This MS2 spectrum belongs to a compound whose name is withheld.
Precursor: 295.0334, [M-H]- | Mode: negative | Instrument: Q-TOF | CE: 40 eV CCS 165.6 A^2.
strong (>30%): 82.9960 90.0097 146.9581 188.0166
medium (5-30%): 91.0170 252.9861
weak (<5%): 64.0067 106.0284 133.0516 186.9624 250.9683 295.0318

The [M-H]- assignment implies a neutral mass of 295.0334 + 1.0073 = 296.0407 Da.
71 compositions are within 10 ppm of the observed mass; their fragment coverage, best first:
C10H12Cl2F2N4 -0.1 ppm, 100%
C11H12N4O2S2 +1.7 ppm, 100%
C9H14FN2O4PS +3.7 ppm, 100%
C9H17N2O3PS2 -3.9 ppm, 100%
C8H10F2N4O4S +5.4 ppm, 100%
C11H12N4O2S2 and C10H12Cl2F2N4 explain the fragments about equally well. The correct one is C11H12N4O2S2 (+1.7 ppm, RDBE 8).
Fragment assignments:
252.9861 C8H5N4O2S2-, loss of propene (C3H6)
146.9581 C4H3O2S2-, loss of C7H8N4
90.0097 C4N3-, loss of C7H11NO2S2
82.9960 C4H3S-, loss of C7H8N4O2S
Proposed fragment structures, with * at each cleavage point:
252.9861 *n1cc(C#N)c(NS(=O)(=O)c2cccs2)n1
146.9581 *S(=O)(=O)c1cccs1
90.0097 *c1nn(*)cc1C#N
82.9960 *c1cccs1
With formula C11H12N4O2S2, the structure that explains the spectrum is CC(C)n1cc(C#N)c(NS(=O)(=O)c2cccs2)n1.
